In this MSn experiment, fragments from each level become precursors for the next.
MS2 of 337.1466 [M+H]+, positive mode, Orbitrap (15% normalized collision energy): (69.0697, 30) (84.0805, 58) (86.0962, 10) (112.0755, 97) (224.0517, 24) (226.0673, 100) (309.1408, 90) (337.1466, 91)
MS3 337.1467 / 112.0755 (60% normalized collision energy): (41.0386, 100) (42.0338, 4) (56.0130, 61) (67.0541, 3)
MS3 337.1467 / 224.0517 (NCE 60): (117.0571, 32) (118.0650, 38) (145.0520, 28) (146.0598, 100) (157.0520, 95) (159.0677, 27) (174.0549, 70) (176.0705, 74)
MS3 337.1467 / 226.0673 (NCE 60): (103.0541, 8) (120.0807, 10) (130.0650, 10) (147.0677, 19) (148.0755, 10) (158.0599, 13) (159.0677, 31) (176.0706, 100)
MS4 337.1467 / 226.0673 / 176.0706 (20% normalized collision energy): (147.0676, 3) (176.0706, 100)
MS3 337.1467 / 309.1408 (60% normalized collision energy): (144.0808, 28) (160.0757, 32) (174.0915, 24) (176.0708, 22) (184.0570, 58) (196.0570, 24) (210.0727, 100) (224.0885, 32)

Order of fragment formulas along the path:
C16H19F2N4O2+, minus C10H9F2N3O gives C6H10NO+
C16H19F2N4O2+, minus N2 gives C16H19F2N2O2+
FORMULA: C16H18F2N4O2
SMILES: Cc1c(C(=O)N2CCCCC2)nnn1-c1ccc(OC(F)F)cc1
NAME: [1-[4-(difluoromethoxy)phenyl]-5-methyltriazol-4-yl]-piperidin-1-ylmethanone
